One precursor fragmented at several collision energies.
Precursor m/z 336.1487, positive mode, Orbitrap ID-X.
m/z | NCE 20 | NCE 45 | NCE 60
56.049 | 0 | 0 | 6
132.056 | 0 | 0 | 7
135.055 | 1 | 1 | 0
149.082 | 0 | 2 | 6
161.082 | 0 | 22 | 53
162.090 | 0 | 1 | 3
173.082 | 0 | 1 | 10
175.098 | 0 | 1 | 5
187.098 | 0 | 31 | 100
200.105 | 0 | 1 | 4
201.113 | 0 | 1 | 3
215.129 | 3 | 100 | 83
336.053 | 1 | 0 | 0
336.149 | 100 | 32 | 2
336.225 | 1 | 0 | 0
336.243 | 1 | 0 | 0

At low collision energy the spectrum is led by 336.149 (C15H22N5O2S+); at high energy, 187.098 (C10H11N4+) takes over.
Question: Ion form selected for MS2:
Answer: [M+H]+
Question: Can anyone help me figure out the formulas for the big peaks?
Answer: 215.129 C12H15N4+; 187.098 C10H11N4+; 161.082 C8H9N4+
Question: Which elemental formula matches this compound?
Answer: C15H21N5O2S
Question: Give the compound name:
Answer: N-(1-{7-methyl-7H-pyrrolo[2,3-d]pyrimidin-4-yl}piperidin-3-yl)cyclopropanesulfonamide
Question: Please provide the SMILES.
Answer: Cn1ccc2c(N3CCCC(NS(=O)(=O)C4CC4)C3)ncnc21
